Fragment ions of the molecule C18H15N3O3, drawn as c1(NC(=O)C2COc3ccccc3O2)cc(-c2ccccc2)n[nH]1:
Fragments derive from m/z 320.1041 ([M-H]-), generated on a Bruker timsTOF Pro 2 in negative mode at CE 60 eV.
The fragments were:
Mass	relative abundance (%)	ion
93.035	100	C6H5O-
108.022	22	C4H2N3O-
109.029	90	C6H5O2-
121.030	9	C7H5O2-
158.072	10	C9H8N3-
168.057	7	C10H6N3-
170.072	6	C10H8N3-
184.052	13	C10H6N3O-
CCS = 181.1
